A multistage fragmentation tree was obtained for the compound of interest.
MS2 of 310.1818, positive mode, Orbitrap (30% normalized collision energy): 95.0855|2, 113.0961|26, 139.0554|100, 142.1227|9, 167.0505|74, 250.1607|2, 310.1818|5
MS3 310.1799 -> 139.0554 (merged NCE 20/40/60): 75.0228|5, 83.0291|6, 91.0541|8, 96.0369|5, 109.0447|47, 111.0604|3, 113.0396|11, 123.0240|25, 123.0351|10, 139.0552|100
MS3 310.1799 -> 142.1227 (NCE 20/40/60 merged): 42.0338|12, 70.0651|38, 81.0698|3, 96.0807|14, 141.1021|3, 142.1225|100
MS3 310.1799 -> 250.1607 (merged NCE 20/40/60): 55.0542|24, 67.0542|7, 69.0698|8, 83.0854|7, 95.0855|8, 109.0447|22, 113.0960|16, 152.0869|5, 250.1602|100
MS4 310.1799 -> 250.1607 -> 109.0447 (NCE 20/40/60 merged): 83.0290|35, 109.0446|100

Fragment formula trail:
C17H25FNO3+ -(C9H17NO2)-> C8H8FO+
C17H25FNO3+ -(C9H9FO2)-> C8H16NO+
C17H25FNO3+ -(C2H4O2)-> C15H21FNO+ -(C8H15NO)-> C7H6F+
- Name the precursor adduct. [M+H]+
- Which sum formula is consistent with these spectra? C17H24FNO3
- Candidate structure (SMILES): COC(=O)C(c1ccc(F)cc1)N(C)CCC1CCOCC1
